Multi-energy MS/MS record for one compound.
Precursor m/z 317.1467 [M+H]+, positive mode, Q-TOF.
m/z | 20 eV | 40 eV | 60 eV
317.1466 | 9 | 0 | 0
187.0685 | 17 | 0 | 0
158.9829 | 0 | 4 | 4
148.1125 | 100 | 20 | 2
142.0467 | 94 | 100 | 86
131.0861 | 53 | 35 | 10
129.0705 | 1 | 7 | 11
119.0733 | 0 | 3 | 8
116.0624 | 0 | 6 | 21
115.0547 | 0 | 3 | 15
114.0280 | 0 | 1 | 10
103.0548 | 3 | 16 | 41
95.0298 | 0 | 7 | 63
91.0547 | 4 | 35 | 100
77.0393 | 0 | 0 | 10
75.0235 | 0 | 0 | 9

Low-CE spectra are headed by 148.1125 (C10H14N+); high-CE spectra are headed by 91.0547 (C7H7+).
Key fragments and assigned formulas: 187.0685 C8H9F2N2O+, 148.1125 C10H14N+, 142.0467 C7H6F2N+, 131.0861 C10H11+, 116.0624 C9H8+, 115.0547 C9H7+, 91.0547 C7H7+
Molecular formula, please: C18H18F2N2O
What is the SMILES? O=C(CNc1cc(F)ccc1F)NCC1(c2ccccc2)CC1
